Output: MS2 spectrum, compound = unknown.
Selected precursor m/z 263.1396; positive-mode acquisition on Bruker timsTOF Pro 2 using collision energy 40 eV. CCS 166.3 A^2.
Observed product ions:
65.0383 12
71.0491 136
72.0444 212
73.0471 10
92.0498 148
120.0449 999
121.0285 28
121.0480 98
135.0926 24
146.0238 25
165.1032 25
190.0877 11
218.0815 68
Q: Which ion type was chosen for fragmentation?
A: [M+H]+
Q: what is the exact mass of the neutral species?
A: 262.1317
Q: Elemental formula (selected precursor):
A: C14H19N2O3+
Q: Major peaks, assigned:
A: 218.0815 C12H12NO3+, 120.0449 C7H6NO+, 92.0498 C6H6N+, 72.0444 C3H6NO+, 71.0491 C4H7O+
Q: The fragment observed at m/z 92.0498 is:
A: C6H6N+
Q: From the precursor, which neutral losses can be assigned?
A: C2H7N (dimethylamine or ethylamine) to 218.0815
Q: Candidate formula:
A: C14H18N2O3
Q: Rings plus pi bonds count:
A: 7
Q: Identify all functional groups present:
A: amide; benzene ring
Q: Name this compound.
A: N-[4-(dimethylcarbamoyl)phenyl]oxolane-2-carboxamide
Q: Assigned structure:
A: CN(C)C(=O)c1ccc(NC(=O)C2CCCO2)cc1
